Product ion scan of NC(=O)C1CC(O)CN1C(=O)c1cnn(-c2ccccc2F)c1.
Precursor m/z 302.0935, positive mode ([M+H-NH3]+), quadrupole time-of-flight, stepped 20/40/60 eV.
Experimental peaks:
strong (>30%): 189.046 [C10H6FN2O+]
medium (5-30%): 122.040 134.041
weak (<5%): 95.030 [C6H4F+] 107.030 161.052 [C9H6FN2+] 162.035 274.098 [C14H13FN3O2+]
Collision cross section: 166.5
